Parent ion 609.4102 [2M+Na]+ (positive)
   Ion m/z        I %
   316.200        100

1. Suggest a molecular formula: C16H27N3O2
2. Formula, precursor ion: C32H54N6NaO4+
3. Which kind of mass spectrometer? Bruker timsTOF Pro 2
4. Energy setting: 20 eV
5. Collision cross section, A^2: 251.9
